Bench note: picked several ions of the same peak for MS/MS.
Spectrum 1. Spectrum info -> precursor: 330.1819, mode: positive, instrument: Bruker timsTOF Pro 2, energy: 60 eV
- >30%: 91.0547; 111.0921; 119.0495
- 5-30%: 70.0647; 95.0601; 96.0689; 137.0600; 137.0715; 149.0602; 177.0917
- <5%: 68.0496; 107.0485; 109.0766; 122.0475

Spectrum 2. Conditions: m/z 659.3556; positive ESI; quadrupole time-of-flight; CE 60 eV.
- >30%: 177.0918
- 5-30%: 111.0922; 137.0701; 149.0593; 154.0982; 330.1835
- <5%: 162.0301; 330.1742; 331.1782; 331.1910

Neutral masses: 329.1746 from 330.1819 as [M+H]+; 329.1742 from 659.3556 as [2M+H]+.
Q: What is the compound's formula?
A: C18H23N3O3
Q: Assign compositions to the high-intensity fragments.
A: from the [2M+H]+ precursor, 177.0918 C11H13O2+, 154.0982 C7H12N3O+, 149.0593 C9H9O2+, 137.0701 C7H9N2O+, 111.0922 C6H11N2+
Q: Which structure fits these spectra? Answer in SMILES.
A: c1(C(=O)NC(C)c2ccc3c(c2)OCCCO3)c(C)nn(C)c1C
Q: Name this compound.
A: N-[1-(3,4-dihydro-2H-1,5-benzodioxepin-7-yl)ethyl]-1,3,5-trimethyl-1H-pyrazole-4-carboxamide
